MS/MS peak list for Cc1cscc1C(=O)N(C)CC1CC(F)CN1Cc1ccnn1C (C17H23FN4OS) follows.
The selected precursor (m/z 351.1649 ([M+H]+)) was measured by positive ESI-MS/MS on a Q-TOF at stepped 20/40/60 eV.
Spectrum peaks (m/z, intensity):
95.0611 100
125.0062 16 C6H5OS+
196.1241 6 C10H15FN3+
219.0581 4 C11H11N2OS+
255.0974 3 C12H16FN2OS+
269.1131 4 C13H18FN2OS+
351.1650 59 C17H24FN4OS+
CCS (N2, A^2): 178.2
